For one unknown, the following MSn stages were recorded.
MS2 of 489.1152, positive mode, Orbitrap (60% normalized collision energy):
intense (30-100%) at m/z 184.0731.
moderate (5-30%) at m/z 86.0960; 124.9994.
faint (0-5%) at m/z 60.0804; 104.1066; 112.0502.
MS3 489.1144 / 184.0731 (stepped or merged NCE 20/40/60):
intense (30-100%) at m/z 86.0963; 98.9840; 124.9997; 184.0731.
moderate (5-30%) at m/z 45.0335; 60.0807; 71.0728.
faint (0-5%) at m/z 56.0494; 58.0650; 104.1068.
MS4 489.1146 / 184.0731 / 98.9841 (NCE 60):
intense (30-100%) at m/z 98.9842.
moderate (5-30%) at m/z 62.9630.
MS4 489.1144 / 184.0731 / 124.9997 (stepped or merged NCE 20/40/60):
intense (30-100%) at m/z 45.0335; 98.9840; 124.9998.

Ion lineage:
C14H27N4O11P2+, minus C9H12N3O7P gives C5H15NO4P+, minus C5H11N gives H4O4P+
C14H27N4O11P2+, minus C9H12N3O7P gives C5H15NO4P+, minus C3H9N gives C2H6O4P+
Adduct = [M]+
Formula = C14H27N4O11P2+
Smiles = C[N+](C)(C)CCOP(=O)(O)OP(=O)(O)OCC1OC(n2ccc(N)nc2=O)C(O)C1O
Name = CDP-choline
Reported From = Homo sapiens, Caenorhabditis elegans
